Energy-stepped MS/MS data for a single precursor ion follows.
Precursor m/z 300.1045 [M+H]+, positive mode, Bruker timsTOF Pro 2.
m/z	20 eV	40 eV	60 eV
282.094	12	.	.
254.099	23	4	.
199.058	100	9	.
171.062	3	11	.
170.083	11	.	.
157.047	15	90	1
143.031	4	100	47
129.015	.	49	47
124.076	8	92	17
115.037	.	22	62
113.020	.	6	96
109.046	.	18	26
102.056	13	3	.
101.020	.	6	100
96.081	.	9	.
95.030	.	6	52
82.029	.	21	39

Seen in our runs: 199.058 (C10H9F2O2+) tops the low-energy scan, 101.020 (C5H3F2+) tops the high-energy scan.
fragments: 282.094 C14H14F2NO3+; 254.099 C13H14F2NO2+; 199.058 C10H9F2O2+; 171.062 C9H9F2O+; 157.047 C8H7F2O+; 143.031 C7H5F2O+; 129.015 C6H3F2O+; 115.037 C6H5F2+
formula: C14H15F2NO4
smiles: C(CCOc1ccc(F)cc1F)C(=O)NC1(C(=O)O)CC1
